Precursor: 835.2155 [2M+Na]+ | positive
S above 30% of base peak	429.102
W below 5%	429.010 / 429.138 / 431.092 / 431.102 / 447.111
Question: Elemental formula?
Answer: C20H23ClN2O3S
Question: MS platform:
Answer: Bruker timsTOF Pro 2
Question: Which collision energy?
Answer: 40 eV
Question: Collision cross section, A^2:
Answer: 261.1
